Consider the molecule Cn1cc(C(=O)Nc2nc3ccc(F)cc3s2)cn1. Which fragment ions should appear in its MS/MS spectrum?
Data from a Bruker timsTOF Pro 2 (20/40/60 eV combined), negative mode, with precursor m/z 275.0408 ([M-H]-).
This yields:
Dominant [30-100%]: 167.009 [C7H4FN2S-], 275.041 [C12H8FN4OS-]
Intermediate [5-30%]: 147.002 [C7H3N2S-], 166.000 [C7H3FN2S-]
Minor [0-5%]: 81.047, 232.035
Collision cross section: 160.4
